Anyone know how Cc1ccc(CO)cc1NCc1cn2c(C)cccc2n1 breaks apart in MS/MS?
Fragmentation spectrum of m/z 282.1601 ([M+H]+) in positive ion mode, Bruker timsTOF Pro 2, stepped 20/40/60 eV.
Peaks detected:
<mz_values>92.050 117.045 119.061 145.076 264.150 282.160</mz_values>
<intensity_values>11 9 21 100 31 4</intensity_values>
<assignment>"C6H6N+" "C7H5N2+" "C7H7N2+" "C9H9N2+" "C17H18N3+" "C17H20N3O+"</assignment>
CCS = 166.0
